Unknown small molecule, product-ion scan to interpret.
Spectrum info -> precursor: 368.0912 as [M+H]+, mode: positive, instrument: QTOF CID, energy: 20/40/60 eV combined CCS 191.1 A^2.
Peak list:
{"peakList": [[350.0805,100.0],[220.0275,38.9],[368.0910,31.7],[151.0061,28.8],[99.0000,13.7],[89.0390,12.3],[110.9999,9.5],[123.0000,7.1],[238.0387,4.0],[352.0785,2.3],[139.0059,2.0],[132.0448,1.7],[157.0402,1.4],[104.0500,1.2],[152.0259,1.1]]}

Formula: C18H14ClN5O2
Smiles: Cc1nc(C(=O)Nc2cccc3c2C(=O)NC3)nn1-c1ccc(Cl)cc1
